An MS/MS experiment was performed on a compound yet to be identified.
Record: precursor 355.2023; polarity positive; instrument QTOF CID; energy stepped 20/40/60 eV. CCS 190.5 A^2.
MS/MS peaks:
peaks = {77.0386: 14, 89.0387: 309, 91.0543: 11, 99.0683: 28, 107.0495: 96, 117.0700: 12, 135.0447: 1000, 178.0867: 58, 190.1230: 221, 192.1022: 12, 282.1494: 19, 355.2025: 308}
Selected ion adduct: [M+H]+
Suggest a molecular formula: C21H26N2O3
Tentative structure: CN(CC1OCCN(C)C1c1ccccc1)C(=O)c1cccc(CO)c1
